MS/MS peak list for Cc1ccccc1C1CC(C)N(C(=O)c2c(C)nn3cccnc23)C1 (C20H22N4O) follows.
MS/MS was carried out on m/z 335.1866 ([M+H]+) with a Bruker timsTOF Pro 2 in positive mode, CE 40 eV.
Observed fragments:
Peak,mz,RA
1,160.051,100
2,105.045,6
3,132.056,5
Ion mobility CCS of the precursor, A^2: 183.2
